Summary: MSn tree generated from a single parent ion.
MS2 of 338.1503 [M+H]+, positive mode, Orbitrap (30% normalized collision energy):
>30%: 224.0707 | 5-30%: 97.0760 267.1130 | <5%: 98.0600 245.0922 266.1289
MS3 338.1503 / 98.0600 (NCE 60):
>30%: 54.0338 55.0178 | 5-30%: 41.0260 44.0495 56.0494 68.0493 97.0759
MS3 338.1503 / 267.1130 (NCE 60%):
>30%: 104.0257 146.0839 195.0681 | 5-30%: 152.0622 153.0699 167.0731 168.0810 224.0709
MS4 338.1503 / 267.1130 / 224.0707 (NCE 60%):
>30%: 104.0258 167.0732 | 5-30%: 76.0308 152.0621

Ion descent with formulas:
C19H20N3O3+, minus C14H12N2O2 gives C5H8NO+
C19H20N3O3+, minus C3H5NO gives C16H15N2O2+, minus C2H5N gives C14H10NO2+
- Predicted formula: C19H19N3O3
- Output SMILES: O=C1CCN(C(=O)c2ccc(C(=O)Nc3ccccc3)cc2)CCN1
